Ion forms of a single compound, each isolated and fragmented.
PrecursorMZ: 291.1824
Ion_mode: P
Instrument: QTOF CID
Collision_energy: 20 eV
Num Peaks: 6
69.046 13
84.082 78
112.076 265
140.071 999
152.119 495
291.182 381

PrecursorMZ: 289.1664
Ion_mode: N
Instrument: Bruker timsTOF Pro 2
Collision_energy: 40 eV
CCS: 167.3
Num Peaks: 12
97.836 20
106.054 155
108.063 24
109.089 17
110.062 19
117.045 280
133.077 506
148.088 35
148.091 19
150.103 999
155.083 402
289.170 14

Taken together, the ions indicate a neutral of 290.1751 from 291.1824 as [M+H]+, 290.1737 from 289.1664 as [M-H]-.
{"formula": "C15H22N4O2", "fragments": "from the [M-H]- precursor, 155.083 C7H11N2O2-; 150.103 C8H12N3-; 133.077 C8H9N2-; 117.045 C7H5N2-; 106.054 C6H6N2-", "smiles": "O=C1CCCCN1CC(=O)N1CCCCC1c1ncc[nH]1", "name": "1-{2-[2-(1H-imidazol-2-yl)piperidin-1-yl]-2-oxoethyl}piperidin-2-one"}
